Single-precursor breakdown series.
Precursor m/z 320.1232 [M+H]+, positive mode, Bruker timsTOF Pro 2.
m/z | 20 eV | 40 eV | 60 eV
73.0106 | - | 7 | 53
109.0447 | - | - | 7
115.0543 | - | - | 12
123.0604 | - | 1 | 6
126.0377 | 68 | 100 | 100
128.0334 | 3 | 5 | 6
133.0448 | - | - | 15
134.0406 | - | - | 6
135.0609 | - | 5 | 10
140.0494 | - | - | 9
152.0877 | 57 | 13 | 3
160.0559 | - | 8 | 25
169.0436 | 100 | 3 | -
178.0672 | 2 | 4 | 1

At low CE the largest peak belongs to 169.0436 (C7H9N2OS+); by high CE, 126.0377 (C6H8NS+) is largest.
Question: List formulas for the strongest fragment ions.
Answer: 169.0436 C7H9N2OS+, 160.0559 C10H7FN+, 152.0877 C9H11FN+, 135.0609 C9H8F+, 133.0448 C9H6F+, 126.0377 C6H8NS+, 115.0543 C9H7+
Question: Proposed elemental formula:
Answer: C16H18FN3OS
Question: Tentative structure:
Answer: CC(NC(=O)N1CCc2cc(F)ccc2C1)c1ncc(C)s1
